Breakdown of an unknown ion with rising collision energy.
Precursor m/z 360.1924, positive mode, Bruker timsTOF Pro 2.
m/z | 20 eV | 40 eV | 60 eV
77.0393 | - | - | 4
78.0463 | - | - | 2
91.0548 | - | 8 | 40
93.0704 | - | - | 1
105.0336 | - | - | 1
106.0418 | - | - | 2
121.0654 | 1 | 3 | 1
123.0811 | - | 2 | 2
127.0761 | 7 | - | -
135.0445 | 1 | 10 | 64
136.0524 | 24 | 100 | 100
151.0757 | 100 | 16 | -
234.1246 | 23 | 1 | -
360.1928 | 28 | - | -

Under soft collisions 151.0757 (C9H11O2+) leads; under hard collisions 136.0524 (C6H6N3O+) leads.
{"adduct": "[M+H]+", "formula": "C19H25N3O4", "name": "N-{1-[(2,3-dimethoxyphenyl)methyl]-1H-pyrazol-5-yl}-3-(oxolan-2-yl)propanamide", "smiles": "COc1cccc(Cn2nccc2NC(=O)CCC2CCCO2)c1OC"}
